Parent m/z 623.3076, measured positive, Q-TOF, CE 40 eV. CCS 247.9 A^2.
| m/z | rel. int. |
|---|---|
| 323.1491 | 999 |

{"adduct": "[2M+Na]+", "formula": "C16H20N4O2", "precursor_ion": "C32H40N8NaO4+", "rdbe": "9"}
